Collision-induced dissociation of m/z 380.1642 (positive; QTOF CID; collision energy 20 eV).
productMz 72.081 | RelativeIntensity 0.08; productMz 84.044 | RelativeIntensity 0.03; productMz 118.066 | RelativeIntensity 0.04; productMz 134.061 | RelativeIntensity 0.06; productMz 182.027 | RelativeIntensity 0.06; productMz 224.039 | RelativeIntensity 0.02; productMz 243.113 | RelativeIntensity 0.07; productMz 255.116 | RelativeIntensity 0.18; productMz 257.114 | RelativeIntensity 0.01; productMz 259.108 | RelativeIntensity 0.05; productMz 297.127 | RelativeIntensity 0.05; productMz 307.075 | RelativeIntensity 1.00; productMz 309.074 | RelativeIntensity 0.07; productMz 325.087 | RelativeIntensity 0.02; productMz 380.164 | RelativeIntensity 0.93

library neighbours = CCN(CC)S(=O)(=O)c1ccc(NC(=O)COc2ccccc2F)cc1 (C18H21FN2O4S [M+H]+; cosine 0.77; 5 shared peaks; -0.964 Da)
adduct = [M+H]+
formula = C18H25N3O4S
smiles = CCN(CC)S(=O)(=O)c1ccc2c(c1)CCN2C(=O)CC1CCC(=O)N1
